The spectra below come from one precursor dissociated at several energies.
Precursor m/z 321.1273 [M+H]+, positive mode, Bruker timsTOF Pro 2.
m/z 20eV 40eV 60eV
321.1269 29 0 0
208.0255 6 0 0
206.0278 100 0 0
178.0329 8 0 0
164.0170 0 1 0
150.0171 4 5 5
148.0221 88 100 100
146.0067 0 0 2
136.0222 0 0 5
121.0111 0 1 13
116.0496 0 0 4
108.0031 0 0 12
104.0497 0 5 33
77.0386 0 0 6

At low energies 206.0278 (C10H8NO2S+) dominates the spectrum; 148.0221 (C8H6NS+) does so at high energies.
FRAGMENTS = 206.0278 C10H8NO2S+, 148.0221 C8H6NS+, 104.0497 C7H6N+
FORMULA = C16H20N2O3S
SMILES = CCC1CN(C(=O)COCc2nc3ccccc3s2)CCO1
